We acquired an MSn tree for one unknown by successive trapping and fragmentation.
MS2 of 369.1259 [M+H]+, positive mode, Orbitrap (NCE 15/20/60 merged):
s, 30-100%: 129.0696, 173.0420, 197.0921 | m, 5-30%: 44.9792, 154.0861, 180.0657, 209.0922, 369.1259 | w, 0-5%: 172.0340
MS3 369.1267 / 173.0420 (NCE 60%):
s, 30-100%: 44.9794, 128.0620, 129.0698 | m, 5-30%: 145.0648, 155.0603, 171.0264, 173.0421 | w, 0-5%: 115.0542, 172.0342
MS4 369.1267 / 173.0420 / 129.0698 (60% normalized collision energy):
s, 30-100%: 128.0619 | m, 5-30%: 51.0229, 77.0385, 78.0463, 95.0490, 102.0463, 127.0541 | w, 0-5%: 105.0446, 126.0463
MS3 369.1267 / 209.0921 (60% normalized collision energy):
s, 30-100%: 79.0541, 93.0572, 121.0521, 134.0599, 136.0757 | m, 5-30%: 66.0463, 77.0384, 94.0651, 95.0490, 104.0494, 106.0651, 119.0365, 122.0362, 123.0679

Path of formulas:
C20H21N2O3S+, minus C9H12N2O3 gives C11H9S+, minus CS gives C10H9+
C20H21N2O3S+, minus C10H8S gives C10H13N2O3+
- Formula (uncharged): C20H20N2O3S
- What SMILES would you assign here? c1c(OC)cc(NC(=O)NCc2ccccc2-c2ccsc2)cc1OC
